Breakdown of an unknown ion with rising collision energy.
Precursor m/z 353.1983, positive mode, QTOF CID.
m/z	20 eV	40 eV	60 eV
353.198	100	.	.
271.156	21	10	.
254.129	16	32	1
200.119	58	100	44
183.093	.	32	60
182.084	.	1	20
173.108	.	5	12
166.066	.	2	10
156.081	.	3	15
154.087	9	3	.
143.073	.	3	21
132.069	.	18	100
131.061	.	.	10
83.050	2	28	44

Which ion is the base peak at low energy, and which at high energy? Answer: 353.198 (C20H25N4O2+) and 132.069 (C8H8N2+), respectively.
- Ionization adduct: [M+H]+
- Base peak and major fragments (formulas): 271.156 C15H19N4O+, 254.129 C15H16N3O+, 200.119 C12H14N3+, 183.093 C12H11N2+, 182.084 C12H10N2+, 166.066 C12H8N+, 132.069 C8H8N2+, 83.050 C5H7O+
- Write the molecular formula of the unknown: C20H24N4O2
- Structural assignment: N(CCC(=O)Nc1c2c(nn1-c1ccccc1)CCC2)C(=O)C1CC1C
